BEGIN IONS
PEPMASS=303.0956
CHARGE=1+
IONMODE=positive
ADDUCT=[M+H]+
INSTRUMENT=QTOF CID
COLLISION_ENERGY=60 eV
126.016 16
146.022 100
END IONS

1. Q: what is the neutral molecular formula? C13H13F3N2O3
2. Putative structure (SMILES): O=C(O)CC1CCCN1C(=O)c1ncccc1C(F)(F)F
